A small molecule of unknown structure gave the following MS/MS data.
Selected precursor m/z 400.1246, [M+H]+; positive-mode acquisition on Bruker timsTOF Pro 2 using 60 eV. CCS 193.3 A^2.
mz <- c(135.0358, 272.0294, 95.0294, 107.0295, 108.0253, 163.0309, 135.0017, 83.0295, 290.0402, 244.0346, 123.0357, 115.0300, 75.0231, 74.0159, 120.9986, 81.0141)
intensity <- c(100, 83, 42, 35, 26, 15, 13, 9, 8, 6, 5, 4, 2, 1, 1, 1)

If [M+H]+ is correct, the neutral compound is 400.1246 - 1.0073 = 399.1173 Da.
Of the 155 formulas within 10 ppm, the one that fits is C19H18FN5O2S (+2.0 ppm, RDBE 13).
Explained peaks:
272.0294 C13H7FN3OS+, loss of C6H12N2O
244.0346 C12H7FN3S+, loss of C7H12N2O2
135.0017 C6H3N2S+, loss of C13H16FN3O2
95.0294 C6H4F+, loss of C13H15N5O2S
The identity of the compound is CNC(=O)C1CCCN1C(=O)c1nc(-c2cccs2)n(-c2cccc(F)c2)n1, formula C19H18FN5O2S.
